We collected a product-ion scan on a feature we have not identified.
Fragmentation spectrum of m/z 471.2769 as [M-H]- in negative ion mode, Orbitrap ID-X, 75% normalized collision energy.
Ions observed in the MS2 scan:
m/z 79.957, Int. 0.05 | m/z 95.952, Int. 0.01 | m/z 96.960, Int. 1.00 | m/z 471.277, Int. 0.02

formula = C25H44O6S
smiles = CCC1C(O)C2C3CCC(C(C)CCOS(=O)(=O)O)C3(C)CCC2C2(C)CCC(O)CC12
